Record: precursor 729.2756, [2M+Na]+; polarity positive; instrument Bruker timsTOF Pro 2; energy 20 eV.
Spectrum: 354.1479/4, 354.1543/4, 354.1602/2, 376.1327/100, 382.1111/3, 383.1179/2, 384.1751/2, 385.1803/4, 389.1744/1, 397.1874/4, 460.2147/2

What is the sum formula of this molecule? C21H20FNO3. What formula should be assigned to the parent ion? C42H40F2N2NaO6+.
